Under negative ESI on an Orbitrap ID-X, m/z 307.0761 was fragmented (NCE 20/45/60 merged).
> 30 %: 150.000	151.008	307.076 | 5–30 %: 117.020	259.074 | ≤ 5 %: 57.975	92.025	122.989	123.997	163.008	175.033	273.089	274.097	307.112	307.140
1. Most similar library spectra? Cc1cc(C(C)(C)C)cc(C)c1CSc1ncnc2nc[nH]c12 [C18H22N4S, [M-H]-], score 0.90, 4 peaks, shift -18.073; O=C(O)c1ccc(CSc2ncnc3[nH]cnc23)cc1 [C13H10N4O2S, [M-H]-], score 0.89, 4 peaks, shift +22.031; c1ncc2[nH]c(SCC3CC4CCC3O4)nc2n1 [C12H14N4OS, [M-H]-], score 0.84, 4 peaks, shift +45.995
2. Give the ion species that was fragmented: [M-H]-
3. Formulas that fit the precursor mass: C10H19ClF2O6 (-1.4 ppm), C9H19F3N2O2S2 (-2.0 ppm), C15H12N6S (-3.4 ppm), C9H11F3N6O3 (-3.6 ppm), C15H9FN6O (+3.9 ppm); 35 CHNOPSFCl formulas within 5 ppm
4. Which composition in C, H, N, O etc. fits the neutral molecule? C15H12N6S
5. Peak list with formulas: 175.033 C9H7N2S-, 151.008 C5H3N4S-, 150.000 C5H2N4S-, 117.020 C5HN4-
6. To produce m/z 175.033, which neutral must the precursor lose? C6H4N4
7. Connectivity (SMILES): Cc1nc2ccccc2nc1CSc1ncnc2nc[nH]c12
